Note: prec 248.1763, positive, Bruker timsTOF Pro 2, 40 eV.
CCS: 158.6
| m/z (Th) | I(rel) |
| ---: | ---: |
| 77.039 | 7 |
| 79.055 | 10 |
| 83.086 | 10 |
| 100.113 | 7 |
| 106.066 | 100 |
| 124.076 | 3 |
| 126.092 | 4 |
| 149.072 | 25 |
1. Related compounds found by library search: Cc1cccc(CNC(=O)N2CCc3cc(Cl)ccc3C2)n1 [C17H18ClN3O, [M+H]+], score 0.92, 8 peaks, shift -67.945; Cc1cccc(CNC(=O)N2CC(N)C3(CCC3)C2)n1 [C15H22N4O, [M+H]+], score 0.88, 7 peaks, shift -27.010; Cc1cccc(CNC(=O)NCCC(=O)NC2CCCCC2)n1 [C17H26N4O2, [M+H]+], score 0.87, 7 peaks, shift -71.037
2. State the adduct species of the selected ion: [M+H]+
3. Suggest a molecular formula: C14H21N3O
4. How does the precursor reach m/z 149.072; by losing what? C6H13N
5. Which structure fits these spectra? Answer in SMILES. C1CC(C)N(C(=O)NCc2cccc(C)n2)C1C
